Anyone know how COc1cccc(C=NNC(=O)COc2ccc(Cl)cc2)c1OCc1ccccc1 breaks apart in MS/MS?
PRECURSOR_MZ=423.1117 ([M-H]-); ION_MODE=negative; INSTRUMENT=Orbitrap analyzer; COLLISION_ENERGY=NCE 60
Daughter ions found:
41.998	6
105.021	3
126.011	33
126.995	32
133.016	100
148.040	36
